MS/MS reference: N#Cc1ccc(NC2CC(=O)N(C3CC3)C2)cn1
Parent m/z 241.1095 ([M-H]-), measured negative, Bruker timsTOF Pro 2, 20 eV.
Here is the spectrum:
118.041 100
241.109 27
199.099 7
